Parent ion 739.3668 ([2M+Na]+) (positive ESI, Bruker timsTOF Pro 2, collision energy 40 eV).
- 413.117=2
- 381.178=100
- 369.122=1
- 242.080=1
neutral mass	358.1893
formula	C20H26N2O4
rdbe	9
groups	carboxylic acid, amide, lactam, benzene ring, piperidine
smiles	O=C(O)CCC1CCCCN1C(=O)CCC1Cc2ccccc2NC1=O
